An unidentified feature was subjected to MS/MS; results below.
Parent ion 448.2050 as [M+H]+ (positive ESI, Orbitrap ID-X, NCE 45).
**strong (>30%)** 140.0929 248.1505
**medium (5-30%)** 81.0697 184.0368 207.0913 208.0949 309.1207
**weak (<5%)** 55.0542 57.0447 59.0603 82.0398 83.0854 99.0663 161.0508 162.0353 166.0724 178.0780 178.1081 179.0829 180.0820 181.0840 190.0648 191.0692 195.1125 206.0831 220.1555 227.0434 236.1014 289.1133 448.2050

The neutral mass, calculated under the [M+H]+ assumption, is 448.2050 - 1.0073 = 447.1977 Da.
Of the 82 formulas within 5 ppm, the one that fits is C21H24F3N7O (-3.8 ppm, RDBE 12).
Top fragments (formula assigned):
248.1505 C12H18N5O+, loss of C9H7F3N2
207.0913 C14H11N2+, loss of C7H14F3N5O
184.0368 C9H5F3N+, loss of C12H20N6O
140.0929 C5H10N5+, loss of C16H15F3N2O
81.0697 C6H9+, loss of C15H16F3N7O
With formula C21H24F3N7O, the structure that explains the spectrum is CNc1nc(C)nc(NC2CCCC(C(=O)NCc3ccc(C#N)cc3C(F)(F)F)C2)n1.
